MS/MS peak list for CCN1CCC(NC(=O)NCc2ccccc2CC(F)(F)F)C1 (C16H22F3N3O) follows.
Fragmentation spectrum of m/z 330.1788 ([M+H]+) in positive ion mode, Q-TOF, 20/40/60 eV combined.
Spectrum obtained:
intense [> 30 %]:
98.097 [C6H12N+]; 115.123 [C6H15N2+]; 330.180 [C16H23F3N3O+]
moderate [5–30 %]:
70.065 [C4H8N+]; 96.081 [C6H10N+]; 113.071 [C5H9N2O+]; 133.045 [C9H6F+]; 141.103 [C7H13N2O+]; 153.052 [C9H7F2+]; 173.058 [C9H8F3+]
faint [≤ 5 %]:
68.049 [C4H6N+]
CCS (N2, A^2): 172.2
